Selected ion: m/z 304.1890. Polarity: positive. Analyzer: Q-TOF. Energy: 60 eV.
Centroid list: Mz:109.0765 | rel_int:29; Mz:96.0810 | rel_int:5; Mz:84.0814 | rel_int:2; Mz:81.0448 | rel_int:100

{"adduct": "[M+H]+", "formula": "C14H21N7O", "smiles": "CCn1nccc1CN1CCCC(n2cnc(C(N)=O)n2)C1"}
